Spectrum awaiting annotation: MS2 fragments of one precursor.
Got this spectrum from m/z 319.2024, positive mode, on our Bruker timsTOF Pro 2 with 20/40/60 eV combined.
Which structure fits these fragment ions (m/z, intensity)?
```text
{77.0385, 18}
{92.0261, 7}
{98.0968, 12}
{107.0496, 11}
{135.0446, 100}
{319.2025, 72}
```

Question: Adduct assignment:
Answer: [M+H]+
Question: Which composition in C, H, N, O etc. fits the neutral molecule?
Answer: C18H26N2O3
Question: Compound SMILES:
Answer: COc1ccc(C(=O)NC2CCN(CC3CCOC3)CC2)cc1
